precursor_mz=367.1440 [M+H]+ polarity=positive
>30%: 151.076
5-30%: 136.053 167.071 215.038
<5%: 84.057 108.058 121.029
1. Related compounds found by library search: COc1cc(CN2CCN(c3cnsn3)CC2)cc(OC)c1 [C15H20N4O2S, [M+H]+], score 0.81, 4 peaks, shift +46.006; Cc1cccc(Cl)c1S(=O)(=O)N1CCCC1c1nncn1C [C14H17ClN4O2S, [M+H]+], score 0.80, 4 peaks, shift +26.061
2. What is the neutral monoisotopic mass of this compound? 366.1362
3. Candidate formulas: C16H28ClFN2S2 (+0.2 ppm), C12H25ClF2N2O6 (-0.5 ppm), C16H22N4O4S (+1.5 ppm), C19H18F4N2O (+3.3 ppm); 94 CHNOPSFCl formulas within 10 ppm
4. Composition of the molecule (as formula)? C16H22N4O4S
5. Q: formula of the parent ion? C16H23N4O4S+
6. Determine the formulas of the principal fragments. 151.076 C9H11O2+
7. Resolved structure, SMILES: COc1cc(C)c(S(=O)(=O)N2CCCC2c2nncn2C)cc1OC
8. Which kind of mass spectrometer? Bruker timsTOF Pro 2
9. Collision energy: 40 eV
10. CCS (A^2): 184.7
